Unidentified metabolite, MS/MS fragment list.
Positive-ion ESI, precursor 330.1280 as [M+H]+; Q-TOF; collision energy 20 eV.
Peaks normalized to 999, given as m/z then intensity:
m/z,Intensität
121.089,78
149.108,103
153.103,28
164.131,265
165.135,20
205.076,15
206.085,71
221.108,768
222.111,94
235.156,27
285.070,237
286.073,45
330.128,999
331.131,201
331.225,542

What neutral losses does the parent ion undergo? C2H7N (dimethylamine or ethylamine) to 285.070. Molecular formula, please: C17H19N3O2S. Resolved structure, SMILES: Cc1ccc(NS(=O)(=O)c2ccc(C#N)cc2)c(CN(C)C)c1.
